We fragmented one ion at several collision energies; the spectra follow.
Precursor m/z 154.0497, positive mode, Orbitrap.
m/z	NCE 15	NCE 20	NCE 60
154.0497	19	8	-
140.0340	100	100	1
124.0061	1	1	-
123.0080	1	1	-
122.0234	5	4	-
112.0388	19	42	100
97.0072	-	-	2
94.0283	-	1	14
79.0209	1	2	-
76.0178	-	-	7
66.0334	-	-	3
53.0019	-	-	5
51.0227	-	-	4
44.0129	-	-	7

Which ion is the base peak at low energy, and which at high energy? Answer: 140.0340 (C6H6NO3+) and 112.0388 (C5H6NO2+), respectively.
Adduct:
[M+H]+
Determine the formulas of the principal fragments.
140.0340 C6H6NO3+, 112.0388 C5H6NO2+, 94.0283 C5H4NO+
Q: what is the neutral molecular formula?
C7H7NO3
Suggested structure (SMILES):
c1cc(C(=O)OC)ncc1O
